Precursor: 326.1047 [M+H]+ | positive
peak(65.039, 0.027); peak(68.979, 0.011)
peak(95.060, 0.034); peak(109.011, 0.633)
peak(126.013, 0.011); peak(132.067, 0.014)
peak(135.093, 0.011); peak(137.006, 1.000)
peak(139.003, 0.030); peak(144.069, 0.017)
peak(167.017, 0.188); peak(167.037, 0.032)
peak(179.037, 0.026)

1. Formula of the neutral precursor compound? C15H19NO5S
2. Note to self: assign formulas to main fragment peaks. 167.017 C8H7O2S+, 139.003 C6H3O4+, 137.006 C7H5OS+, 109.011 C6H5S+
3. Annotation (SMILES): O=C(NC(C(=O)O)C1CCCOC1)c1cc2c(s1)CCOC2
4. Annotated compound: 2-(oxan-3-yl)-2-({4H,6H,7H-thieno[3,2-c]pyran-2-yl}formamido)acetic acid
5. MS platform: Bruker timsTOF Pro 2
6. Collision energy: 60 eV
7. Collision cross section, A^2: 174.2
